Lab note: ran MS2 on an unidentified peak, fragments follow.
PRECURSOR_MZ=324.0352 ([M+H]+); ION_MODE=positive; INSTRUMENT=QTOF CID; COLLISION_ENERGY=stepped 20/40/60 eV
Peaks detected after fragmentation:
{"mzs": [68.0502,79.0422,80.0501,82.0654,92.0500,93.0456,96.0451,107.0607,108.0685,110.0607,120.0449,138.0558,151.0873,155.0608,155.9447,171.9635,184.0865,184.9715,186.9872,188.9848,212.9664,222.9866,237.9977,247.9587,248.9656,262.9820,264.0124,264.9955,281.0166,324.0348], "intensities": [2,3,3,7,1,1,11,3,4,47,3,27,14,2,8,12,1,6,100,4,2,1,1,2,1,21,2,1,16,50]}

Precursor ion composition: C13H15BrN3O2+
Note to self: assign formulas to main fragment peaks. 186.9872 C6H8BrN2+; 171.9635 C5H5BrN2+; 151.0873 C8H11N2O+; 138.0558 C7H8NO2+; 110.0607 C6H8NO+
Fragment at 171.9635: C5H5BrN2+
What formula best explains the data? C13H14BrN3O2
DBE: 8
What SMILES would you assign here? c1ccc(Br)c(N(C)C(=O)Cc2c(C)noc2C)n1
